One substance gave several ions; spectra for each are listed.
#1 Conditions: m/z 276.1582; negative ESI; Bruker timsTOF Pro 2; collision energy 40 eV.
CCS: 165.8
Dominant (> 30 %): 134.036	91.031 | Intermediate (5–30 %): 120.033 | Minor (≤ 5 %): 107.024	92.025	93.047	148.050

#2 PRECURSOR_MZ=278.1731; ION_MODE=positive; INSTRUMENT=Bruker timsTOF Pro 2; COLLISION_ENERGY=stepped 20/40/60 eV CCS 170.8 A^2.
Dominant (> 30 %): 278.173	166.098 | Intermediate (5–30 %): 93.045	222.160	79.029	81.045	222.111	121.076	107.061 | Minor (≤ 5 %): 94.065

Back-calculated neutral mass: 277.1655 from 276.1582 as [M-H]-, 277.1658 from 278.1731 as [M+H]+.
Assigned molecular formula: C12H19N7O
Which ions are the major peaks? from the [M+H]+ precursor, 222.111 C8H12N7O+; 121.076 C7H9N2+; 107.061 C6H7N2+; 81.045 C4H5N2+; 79.029 C4H3N2+
Structure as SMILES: CCN(CC(=O)NC(C)(C)C)c1ccc2nnnn2n1
